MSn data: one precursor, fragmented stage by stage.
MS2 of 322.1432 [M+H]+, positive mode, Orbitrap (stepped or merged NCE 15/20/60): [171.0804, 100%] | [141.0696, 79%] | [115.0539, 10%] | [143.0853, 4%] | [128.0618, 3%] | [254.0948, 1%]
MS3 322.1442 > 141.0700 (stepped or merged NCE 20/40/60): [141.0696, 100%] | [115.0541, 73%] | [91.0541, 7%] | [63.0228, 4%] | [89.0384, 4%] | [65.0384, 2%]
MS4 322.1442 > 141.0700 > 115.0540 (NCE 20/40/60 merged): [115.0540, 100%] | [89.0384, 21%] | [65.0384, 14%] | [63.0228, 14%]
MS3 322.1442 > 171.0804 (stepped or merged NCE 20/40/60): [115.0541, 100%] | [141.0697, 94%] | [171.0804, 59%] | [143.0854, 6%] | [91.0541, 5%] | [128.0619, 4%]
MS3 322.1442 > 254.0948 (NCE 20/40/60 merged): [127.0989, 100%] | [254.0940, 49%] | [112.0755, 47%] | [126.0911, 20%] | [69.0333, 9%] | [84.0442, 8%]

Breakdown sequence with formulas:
C20H20NO3+ -(C9H11NO3)-> C11H9+ -(C2H2)-> C9H7+
C20H20NO3+ -(C8H9NO2)-> C12H11O+
C20H20NO3+ -(CH8O3)-> C19H12N+
Question: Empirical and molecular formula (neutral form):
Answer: C20H19NO3
Question: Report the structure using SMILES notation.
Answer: COc1ccc2ccccc2c1CNCc1ccc(C(=O)O)cc1
